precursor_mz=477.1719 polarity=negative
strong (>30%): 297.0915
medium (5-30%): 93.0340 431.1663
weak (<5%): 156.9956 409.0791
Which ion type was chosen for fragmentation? [M+HCOO]-
What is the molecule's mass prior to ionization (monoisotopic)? 432.1719
Formula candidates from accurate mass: C19H27ClF2N4O3 (-0.6 ppm), C12H29N6O9P (+0.8 ppm), C17H23F3N6O4 (+0.9 ppm), C22H28N2O5S (+4.2 ppm); 87 CHNOPSFCl formulas within 5 ppm
Neutral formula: C22H28N2O5S
Which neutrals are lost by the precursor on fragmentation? CH2O2 (formic acid from the adduct) to 431.1663
Molecular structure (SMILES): COc1ccc(CCS(=O)(=O)NCC2CCN(C(=O)Oc3ccccc3)CC2)cc1
Which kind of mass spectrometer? Orbitrap ID-X
Collision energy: 20% (normalized)
